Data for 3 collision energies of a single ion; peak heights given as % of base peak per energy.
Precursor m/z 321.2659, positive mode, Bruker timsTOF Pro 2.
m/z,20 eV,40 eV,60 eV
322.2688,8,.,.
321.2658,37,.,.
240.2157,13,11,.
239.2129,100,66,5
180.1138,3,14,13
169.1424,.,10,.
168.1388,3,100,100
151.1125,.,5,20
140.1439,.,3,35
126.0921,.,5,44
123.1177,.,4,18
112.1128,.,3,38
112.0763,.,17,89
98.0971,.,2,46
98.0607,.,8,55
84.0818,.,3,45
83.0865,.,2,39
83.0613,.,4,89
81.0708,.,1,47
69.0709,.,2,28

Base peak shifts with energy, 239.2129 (C14H27N2O+) first, then 168.1388 (C10H18NO+) at the top of the ramp.
1. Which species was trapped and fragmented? [M+H]+
2. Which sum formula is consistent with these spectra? C18H32N4O
3. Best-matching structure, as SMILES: Cc1nccn1CC(C)CNC(=O)N1CCCCC1CC(C)C
